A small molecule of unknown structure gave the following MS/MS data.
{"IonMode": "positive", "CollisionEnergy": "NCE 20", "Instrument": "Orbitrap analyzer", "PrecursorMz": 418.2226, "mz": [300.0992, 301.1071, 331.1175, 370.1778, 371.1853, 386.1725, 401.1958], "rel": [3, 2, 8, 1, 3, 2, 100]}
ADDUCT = [M+NH4]+
NEUTRAL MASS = 400.1886
PRECURSOR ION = C23H32NO6+
FRAGMENTS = 401.1958 C23H29O6+, 331.1175 C18H19O6+
NEUTRAL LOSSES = H3N (ammonia from the adduct) to 401.1958
FORMULA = C23H28O6
RDBE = 10
CLASS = Phenylpropanoids and polyketides > Tannins > Hydrolyzable tannins
NP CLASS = Shikimates and Phenylpropanoids / Lignans
GROUPS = methoxy, benzene ring
SMILES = COc1cc2c(c(OC)c1OC)-c1c(cc3c(c1OC)OCO3)CC(C)C(C)C2
NAME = Schisandrin B
MAIN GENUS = Schisandra
